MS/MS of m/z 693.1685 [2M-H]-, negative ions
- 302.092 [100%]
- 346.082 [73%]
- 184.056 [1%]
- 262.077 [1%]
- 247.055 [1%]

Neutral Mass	347.0882
Formula	C17H12F3N3O2
Smiles	O=C(O)c1cc(C=Cc2cn(C)nc2C(F)F)nc2cc(F)ccc12
Instrument	Bruker timsTOF Pro 2
Collision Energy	20/40/60 eV combined
Ccs	249.5
